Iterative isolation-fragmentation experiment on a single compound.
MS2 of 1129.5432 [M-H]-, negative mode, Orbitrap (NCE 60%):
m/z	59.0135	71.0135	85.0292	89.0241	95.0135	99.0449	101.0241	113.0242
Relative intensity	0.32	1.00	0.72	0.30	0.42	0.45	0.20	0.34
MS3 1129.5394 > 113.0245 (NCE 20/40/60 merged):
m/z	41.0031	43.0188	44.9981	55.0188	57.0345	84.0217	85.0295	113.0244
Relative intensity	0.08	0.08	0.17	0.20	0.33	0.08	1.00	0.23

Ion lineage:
C55H85O24- -(C50H80O21)-> C5H5O3-
Formula:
C55H86O24
Elucidated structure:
OC1C(OC(=O)C(C)=CC)C(C)(C)CC2C3=CCC4C5(C)CCC(OC6OC(C(=O)O)C(OC7OC(CO)C(O)C(O)C7O)C(O)C6OC6OC(CO)C(O)C(O)C6O)C(C)(CO)C5CCC4(C)C3(C)CC(O)C21COC(C)=O
